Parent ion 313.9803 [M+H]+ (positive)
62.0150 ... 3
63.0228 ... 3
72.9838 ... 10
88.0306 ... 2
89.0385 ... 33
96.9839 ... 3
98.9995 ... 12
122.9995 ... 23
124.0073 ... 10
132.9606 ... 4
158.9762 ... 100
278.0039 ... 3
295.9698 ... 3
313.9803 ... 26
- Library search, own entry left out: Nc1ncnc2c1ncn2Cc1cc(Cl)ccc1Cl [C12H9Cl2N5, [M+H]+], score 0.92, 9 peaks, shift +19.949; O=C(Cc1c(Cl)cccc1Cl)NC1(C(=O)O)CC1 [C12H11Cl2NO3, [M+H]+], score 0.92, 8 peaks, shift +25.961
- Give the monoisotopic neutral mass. 312.9731
- Formula: C13H9Cl2NO2S
- Which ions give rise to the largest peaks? 295.9698 C13H8Cl2NOS+; 158.9762 C7H5Cl2+; 124.0073 C7H5Cl+; 122.9995 C7H4Cl+; 89.0385 C7H5+; 63.0228 C5H3+
- Annotated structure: c1cc(CSc2ncccc2C(=O)O)c(Cl)cc1Cl
- Which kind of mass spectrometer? Orbitrap ID-X, MSn scans merged into one pseudo-MS2
- Energy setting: stepped or merged NCE 15/20/30/40/60
